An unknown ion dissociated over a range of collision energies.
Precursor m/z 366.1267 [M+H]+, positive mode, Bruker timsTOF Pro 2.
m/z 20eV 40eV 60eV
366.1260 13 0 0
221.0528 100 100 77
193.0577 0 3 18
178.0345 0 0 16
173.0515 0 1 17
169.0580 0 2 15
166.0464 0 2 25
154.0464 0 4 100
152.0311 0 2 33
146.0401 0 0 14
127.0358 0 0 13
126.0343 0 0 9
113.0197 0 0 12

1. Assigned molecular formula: C17H17F2N3O4
2. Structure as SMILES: COC(=O)C1CC(O)CN1C(=O)c1cnn(-c2ccc(F)cc2F)c1C
